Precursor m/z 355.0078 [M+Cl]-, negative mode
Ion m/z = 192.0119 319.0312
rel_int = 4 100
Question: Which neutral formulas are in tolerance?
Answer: C15H13ClN2O2S (-0.7 ppm), C11H12O11 (+1.4 ppm), C9H8F3N6O2P (-4.5 ppm); 45 CHNOPSFCl formulas within 5 ppm
Question: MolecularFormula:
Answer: C15H13ClN2O2S
Question: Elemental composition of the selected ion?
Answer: C15H13Cl2N2O2S-
Question: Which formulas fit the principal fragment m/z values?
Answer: 319.0312 C15H12ClN2O2S-; 192.0119 C9H6NO2S-
Question: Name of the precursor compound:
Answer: 1-(1,3-benzodioxol-5-ylmethyl)-3-(4-chlorophenyl)thiourea
Question: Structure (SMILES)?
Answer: S=C(NCc1ccc2c(c1)OCO2)Nc1ccc(Cl)cc1
Question: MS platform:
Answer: Orbitrap ID-X
Question: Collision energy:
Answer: NCE 15%
